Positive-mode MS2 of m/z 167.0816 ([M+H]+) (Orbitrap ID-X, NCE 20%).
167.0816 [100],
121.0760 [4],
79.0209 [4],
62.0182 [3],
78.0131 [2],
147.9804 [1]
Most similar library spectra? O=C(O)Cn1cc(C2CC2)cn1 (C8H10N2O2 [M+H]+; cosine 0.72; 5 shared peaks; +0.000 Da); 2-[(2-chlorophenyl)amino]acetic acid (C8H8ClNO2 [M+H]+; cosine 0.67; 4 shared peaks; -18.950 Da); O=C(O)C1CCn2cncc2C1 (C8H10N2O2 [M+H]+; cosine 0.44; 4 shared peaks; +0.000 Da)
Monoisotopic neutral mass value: 166.0742
Candidate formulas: C8H10N2O2 (+0.6 ppm)
Molecular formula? C8H10N2O2
Which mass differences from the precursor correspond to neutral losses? CH2O2 (formic acid (or H2O + CO)) to 121.0760
SMILES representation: O=C(O)C1CCn2ccnc2C1
